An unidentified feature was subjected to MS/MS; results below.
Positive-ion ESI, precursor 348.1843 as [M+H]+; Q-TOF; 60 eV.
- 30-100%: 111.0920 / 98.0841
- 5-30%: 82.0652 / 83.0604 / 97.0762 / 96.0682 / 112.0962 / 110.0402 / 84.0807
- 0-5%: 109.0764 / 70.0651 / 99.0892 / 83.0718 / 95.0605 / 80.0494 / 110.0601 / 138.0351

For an [M+H]+ ion, the uncharged species has mass 348.1843 - 1.0073 = 347.1770 Da.
A 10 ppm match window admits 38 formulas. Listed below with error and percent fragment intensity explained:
C14H23F2N5O3 +0.4 ppm, 95%
C17H22FN5O2 +3.7 ppm, 95%
C12H20F3N9 -6.8 ppm, 95%
C22H22FN3 -7.9 ppm, 95%
Peak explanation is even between C17H22FN5O2 and C12H20F3N9. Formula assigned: C17H22FN5O2 (+3.7 ppm, RDBE 9).
Interpreting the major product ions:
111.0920 C6H11N2+, loss of C11H12FN3O2
98.0841 C5H10N2+, loss of C12H13FN3O2
97.0762 C5H9N2+, loss of C12H14FN3O2
83.0604 C4H7N2+, loss of C13H16FN3O2
82.0652 C5H8N+, loss of C12H15FN4O2
Verdict: N-(2-fluorophenyl)-3-{4-[(3-methyl-1,2,4-oxadiazol-5-yl)methyl]piperazin-1-yl}propanamide, formula C17H22FN5O2, SMILES Cc1noc(CN2CCN(CCC(=O)Nc3ccccc3F)CC2)n1.
